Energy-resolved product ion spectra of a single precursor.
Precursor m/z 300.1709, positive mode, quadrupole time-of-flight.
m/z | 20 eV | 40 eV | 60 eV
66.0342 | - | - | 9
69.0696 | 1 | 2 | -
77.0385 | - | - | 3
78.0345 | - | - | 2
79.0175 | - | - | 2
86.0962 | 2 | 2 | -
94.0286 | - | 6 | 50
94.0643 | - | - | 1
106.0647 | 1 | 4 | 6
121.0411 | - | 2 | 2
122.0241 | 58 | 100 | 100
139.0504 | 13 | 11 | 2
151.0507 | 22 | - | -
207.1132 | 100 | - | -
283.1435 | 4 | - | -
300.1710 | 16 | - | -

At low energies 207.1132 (C11H15N2O2+) dominates the spectrum; 122.0241 (C6H4NO2+) does so at high energies.
What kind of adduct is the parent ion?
[M+H]+
Fragment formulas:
207.1132 C11H15N2O2+, 151.0507 C7H7N2O2+, 139.0504 C6H7N2O2+, 122.0241 C6H4NO2+, 94.0286 C5H4NO+
Assigned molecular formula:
C17H21N3O2
Name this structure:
6-hydroxy-N-[3-methyl-2-(phenylamino)butyl]pyridine-3-carboxamide
Annotation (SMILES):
c1cccc(NC(CNC(=O)c2ccc(O)nc2)C(C)C)c1
